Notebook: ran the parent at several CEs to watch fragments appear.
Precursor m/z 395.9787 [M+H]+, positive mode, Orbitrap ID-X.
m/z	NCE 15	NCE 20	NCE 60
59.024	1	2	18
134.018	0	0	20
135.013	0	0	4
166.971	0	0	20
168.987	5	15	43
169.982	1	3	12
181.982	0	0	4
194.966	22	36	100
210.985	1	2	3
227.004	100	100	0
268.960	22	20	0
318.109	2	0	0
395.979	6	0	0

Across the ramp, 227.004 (C9H8ClN2OS+) is the base peak at the low end and 194.966 (C9H4ClOS+) at the high end.
1. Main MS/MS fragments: 268.960 C10H6ClN2OS2+, 227.004 C9H8ClN2OS+, 194.966 C9H4ClOS+, 169.982 C7H5ClNS+, 168.987 C8H6ClS+, 166.971 C8H4ClS+, 134.018 C8H6S+, 59.024 CH3N2O+
2. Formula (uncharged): C16H11Cl2N3OS2
3. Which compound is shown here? 1-[(3-chloro-1-benzothiophene-2-carbonyl)amino]-3-(4-chlorophenyl)thiourea
4. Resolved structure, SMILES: O=C(NNC(=S)Nc1ccc(Cl)cc1)c1sc2ccccc2c1Cl
